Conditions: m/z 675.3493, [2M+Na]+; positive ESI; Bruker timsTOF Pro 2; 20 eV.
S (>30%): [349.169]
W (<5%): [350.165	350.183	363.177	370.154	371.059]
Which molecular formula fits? C20H23FN2O
Give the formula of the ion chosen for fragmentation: C40H46F2N4NaO2+
Label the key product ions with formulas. 349.169 C20H23FN2NaO+
